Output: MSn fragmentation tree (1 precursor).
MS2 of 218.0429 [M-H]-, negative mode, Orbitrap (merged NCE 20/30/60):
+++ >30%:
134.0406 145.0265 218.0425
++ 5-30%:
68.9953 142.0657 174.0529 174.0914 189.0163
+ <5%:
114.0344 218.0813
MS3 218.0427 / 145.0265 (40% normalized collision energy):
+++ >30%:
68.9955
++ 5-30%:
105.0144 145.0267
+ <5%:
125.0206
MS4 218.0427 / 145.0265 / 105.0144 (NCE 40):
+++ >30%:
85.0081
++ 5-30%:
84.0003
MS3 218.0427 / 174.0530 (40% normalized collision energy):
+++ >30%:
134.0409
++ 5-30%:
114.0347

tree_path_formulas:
C9H7F3NO2-, minus C2H3NO2 gives C7H4F3-, minus F2H2 gives C7H2F-
C9H7F3NO2-, minus CO2 gives C8H7F3N-
1. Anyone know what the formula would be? C9H8F3NO2
2. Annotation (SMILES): O=C(O)CNc1ccccc1C(F)(F)F
